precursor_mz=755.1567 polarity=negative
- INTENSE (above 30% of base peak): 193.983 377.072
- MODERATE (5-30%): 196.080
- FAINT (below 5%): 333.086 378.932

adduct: [2M-H]-
formula: C18H19ClN2O3S
smiles: O=C(O)CCC1CCCN(C(=O)c2csc(-c3ccccc3Cl)n2)C1
instrument: Bruker timsTOF Pro 2
collision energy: 60 eV
ccs: 250.9
